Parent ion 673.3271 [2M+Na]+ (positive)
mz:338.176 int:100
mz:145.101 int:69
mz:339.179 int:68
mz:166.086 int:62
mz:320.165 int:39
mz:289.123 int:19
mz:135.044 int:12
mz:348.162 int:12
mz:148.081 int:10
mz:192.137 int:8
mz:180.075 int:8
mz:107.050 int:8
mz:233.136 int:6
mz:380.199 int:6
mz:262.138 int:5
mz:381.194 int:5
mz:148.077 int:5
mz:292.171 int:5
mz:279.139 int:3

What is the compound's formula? C20H23NO3
Parent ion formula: C40H46N2NaO6+
Formula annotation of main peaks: 292.171 C20H22NO+, 289.123 C20H17O2+, 279.139 C19H19O2+, 145.101 C11H13+, 135.044 C8H7O2+, 107.050 C7H7O+
Structure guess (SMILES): Cc1ccccc1CC(C)(C)NC(=O)c1cccc(CC(=O)O)c1
Instrument: Bruker timsTOF Pro 2
Collision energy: 60 eV
CCS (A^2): 256.6
